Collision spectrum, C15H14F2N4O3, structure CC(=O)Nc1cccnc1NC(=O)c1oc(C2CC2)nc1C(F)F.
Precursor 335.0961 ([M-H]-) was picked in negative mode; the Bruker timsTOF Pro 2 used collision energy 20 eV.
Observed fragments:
134.0355 100 C6H4N3O-
138.0355 9 C7H5FNO-
158.0420 28 C7H6F2NO-
176.0464 82 C8H6N3O2-
293.0862 7 C13H11F2N4O2-
335.0968 76 C15H13F2N4O3-
